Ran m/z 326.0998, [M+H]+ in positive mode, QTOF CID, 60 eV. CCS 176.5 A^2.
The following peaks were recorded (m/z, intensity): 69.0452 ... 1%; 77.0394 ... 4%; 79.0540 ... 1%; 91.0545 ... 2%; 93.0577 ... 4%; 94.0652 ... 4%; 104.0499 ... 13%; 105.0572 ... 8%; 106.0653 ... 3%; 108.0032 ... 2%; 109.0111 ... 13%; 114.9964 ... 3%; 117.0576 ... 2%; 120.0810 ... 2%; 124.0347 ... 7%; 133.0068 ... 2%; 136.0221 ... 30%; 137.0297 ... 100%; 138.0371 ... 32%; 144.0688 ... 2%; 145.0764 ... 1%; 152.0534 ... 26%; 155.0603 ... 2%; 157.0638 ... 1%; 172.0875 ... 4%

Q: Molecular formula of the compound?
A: C14H19N3O2S2
Q: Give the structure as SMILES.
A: CSc1ccc(N(C)S(=O)(=O)c2cnn(C(C)C)c2)cc1
